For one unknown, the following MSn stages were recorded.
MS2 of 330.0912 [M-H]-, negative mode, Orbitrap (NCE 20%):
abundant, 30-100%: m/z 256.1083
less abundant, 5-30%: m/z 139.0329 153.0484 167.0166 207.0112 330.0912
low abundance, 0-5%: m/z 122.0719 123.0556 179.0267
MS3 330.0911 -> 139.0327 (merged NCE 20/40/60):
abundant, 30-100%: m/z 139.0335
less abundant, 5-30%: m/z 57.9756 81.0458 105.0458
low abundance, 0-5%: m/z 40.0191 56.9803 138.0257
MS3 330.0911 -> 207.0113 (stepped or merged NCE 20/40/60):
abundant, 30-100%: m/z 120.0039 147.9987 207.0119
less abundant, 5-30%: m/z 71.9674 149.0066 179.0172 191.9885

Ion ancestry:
C16H16N3O3S- -(C10H9NO3)-> C6H7N2S-
C16H16N3O3S- -(C6H9N3)-> C10H7O3S-
formula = C16H17N3O3S
smiles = COC(=O)c1cccc(NC(=O)CSc2cc(C)nc(C)n2)c1
